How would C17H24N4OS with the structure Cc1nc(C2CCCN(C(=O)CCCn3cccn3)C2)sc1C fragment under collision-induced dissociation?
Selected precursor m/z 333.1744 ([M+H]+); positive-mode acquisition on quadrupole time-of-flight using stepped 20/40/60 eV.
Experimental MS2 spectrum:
137.072=100 "C7H9N2O+"
265.138=90 "C14H21N2OS+"
138.092=19 "C8H12NO+"
333.174=19 "C17H25N4OS+"
180.085=16 "C10H14NS+"
126.038=14 "C6H8NS+"
109.076=9 "C6H9N2+"
223.090=7 "C11H15N2OS+"
267.135=7
69.034=6 "C4H5O+"
152.053=5 "C8H10NS+"
151.046=5 "C8H9NS+"
165.061=5 "C9H11NS+"
168.085=4 "C9H14NS+"
164.053=4 "C9H10NS+"
70.065=3 "C4H8N+"
